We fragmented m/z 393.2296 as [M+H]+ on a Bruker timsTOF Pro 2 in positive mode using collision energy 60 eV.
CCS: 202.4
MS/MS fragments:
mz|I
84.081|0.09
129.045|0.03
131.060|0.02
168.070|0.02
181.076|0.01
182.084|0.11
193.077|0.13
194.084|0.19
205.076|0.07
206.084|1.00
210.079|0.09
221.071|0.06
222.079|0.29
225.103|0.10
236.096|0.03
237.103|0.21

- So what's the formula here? C23H28N4O2
- Can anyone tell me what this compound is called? N-ethyl-1-({[1-(4-methoxyphenyl)-1H-1,3-benzodiazol-2-yl]methyl}amino)cyclopentane-1-carboxamide
- What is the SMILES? c1(OC)ccc(-n2c(CNC3(C(=O)NCC)CCCC3)nc3ccccc32)cc1
